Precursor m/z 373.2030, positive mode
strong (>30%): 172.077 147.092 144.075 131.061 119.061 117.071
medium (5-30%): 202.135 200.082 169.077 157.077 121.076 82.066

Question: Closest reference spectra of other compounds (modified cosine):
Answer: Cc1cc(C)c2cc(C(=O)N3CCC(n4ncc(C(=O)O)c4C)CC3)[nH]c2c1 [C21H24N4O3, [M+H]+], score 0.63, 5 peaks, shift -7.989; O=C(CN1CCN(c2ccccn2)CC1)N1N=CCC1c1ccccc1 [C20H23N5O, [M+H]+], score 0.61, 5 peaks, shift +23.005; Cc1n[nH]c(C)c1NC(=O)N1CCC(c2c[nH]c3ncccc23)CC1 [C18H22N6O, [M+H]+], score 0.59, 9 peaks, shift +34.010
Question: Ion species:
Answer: [M+H]+
Question: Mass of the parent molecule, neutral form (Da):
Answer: 372.1950
Question: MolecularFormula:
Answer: C23H24N4O
Question: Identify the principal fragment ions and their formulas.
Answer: 202.135 C12H16N3+; 172.077 C11H10NO+; 147.092 C9H11N2+; 131.061 C8H7N2+; 119.061 C7H7N2+
Question: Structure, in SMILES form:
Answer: Cc1ccc2[nH]c(C(=O)N3CCC(c4c[nH]c5ncccc45)CC3)cc2c1C
Question: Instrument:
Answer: Bruker timsTOF Pro 2
Question: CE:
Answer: 60 eV
Question: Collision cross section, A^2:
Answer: 190.8
